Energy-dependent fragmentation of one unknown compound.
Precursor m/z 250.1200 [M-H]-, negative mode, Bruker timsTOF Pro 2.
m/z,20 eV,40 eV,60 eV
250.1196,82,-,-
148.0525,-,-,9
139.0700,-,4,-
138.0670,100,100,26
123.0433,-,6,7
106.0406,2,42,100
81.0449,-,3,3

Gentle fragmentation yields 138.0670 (C6H8N3O-) as the main ion, while stronger fragmentation makes 106.0406 (C5H4N3-) the main ion.
1. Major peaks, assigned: 138.0670 C6H8N3O-, 106.0406 C5H4N3-
2. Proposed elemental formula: C12H17N3O3
3. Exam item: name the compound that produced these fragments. rac-(1R,2S)-2-[(4-methoxy-6-methylpyrimidin-2-yl)amino]cyclopentane-1-carboxylic acid
4. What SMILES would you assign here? OC(=O)C1CCCC1Nc1nc(C)cc(OC)n1
